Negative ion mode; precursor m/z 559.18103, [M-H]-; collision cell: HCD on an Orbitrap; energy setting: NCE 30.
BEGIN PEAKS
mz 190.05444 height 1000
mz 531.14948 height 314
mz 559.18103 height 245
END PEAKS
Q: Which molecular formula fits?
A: C30H26F2N4O5
Q: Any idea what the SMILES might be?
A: Fc1cc(NC(=O)c2nn(-c3ccc(F)cc3C)cc2OCC)ccc1Oc1ccnc2cc(OC)c(OC)cc12
